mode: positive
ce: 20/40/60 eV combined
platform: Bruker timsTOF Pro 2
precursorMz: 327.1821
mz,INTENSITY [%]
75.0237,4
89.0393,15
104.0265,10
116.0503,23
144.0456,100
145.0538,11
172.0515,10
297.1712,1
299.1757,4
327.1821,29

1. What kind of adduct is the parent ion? [M+H]+
2. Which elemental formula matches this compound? C18H22N4O2
3. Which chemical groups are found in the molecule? amide, benzene ring, pyrrolidine
4. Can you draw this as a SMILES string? O=C(c1ccc(-n2ccnn2)cc1)N1CCCC1C1CCOCC1
